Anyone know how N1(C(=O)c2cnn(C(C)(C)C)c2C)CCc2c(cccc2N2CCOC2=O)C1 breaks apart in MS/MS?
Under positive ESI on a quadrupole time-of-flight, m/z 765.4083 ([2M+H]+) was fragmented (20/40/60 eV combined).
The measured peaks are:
383.208 100 C21H27N4O3+
327.146 93 C17H19N4O3+
219.113 26 C12H15N2O2+
245.093 6 C13H13N2O3+
109.040 6 C5H5N2O+
CCS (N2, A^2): 269.9
